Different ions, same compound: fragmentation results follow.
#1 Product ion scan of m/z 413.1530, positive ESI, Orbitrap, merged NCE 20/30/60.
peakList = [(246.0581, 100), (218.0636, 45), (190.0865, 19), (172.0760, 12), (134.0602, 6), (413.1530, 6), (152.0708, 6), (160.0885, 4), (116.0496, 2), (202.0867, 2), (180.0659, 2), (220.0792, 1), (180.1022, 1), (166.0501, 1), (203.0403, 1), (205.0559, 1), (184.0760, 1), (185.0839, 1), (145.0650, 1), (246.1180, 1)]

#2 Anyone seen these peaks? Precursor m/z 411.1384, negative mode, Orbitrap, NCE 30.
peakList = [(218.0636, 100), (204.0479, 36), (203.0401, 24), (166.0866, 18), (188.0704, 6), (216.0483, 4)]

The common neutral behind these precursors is 412.1457 from 413.1530 as [M+H]+; 412.1457 from 411.1384 as [M-H]-.
Deduce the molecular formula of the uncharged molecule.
C22H24N2O4S
Dominant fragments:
from the [M+H]+ precursor, 246.0581 C13H12NO2S+; 218.0636 C12H12NOS+; 190.0865 C11H12NO2+; 172.0760 C11H10NO+; 134.0602 C8H8NO+
Propose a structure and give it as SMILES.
CCOC(=O)c1c(C)[nH]c(C(=O)CSc2cc(C)c3ccc(OC)cc3n2)c1C
Compound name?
ethyl 5-{[(7-methoxy-4-methyl-2-quinolinyl)sulfanyl]acetyl}-2,4-dimethyl-1H-pyrrole-3-carboxylate
